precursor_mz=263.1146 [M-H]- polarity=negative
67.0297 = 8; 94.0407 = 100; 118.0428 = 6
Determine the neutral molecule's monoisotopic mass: 264.1222. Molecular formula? C12H16N4O3. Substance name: 3-[1-(3-aminopyrazin-2-yl)-N-cyclopropylformamido]-2-methylpropanoic acid. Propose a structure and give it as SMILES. CC(CN(C(=O)c1nccnc1N)C1CC1)C(=O)O. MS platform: Bruker timsTOF Pro 2. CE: 60 eV. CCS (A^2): 157.4.
